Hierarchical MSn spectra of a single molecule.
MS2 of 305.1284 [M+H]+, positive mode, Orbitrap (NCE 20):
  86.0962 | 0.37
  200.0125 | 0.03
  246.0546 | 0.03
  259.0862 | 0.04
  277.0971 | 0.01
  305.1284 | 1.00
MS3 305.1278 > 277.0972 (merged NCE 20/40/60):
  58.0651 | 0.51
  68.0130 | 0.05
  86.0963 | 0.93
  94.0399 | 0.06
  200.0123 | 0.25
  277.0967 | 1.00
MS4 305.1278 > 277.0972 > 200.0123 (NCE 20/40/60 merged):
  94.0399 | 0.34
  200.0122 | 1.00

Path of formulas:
C11H21N4O4S+ -(C2H4)-> C9H17N4O4S+ -(C3H11NO)-> C6H6N3O3S+
- Neutral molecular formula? C11H20N4O4S
- Structure, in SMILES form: CCOC(=O)c1cn[nH]c1S(=O)(=O)NCCN(C)CC
